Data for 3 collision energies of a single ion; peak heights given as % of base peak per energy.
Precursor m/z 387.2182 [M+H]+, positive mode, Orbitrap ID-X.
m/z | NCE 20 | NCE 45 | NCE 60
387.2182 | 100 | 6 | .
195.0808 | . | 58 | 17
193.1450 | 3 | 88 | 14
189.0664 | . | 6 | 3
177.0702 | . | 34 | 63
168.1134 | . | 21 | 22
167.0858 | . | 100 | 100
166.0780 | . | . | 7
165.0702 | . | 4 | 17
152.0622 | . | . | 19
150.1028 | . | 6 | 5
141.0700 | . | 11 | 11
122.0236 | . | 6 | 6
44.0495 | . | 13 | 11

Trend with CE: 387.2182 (C24H27N4O+) dominant early, 167.0858 (C13H11+) dominant late.
Q: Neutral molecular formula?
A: C24H26N4O
Q: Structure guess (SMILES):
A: O=C(C1CC1c1ccc2ccccc2c1)N1CCn2c(nnc2C2CCCC2)C1
